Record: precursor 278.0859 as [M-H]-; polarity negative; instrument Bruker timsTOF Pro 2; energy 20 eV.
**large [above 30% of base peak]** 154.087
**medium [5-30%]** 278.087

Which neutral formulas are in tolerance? C14H17NO3S (+0.9 ppm), C10H16F2N3O2P (-5.9 ppm), C6H13F4N5O3 (-8.2 ppm), C13H20Cl2FN (-9.0 ppm); 25 CHNOPSFCl formulas within 10 ppm. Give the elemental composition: C14H17NO3S. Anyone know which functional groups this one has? carboxylic acid, amide, pyrrolidine, thiophene. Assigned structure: O=C(Cc1ccsc1)N1CC2CCCC2(C(=O)O)C1.
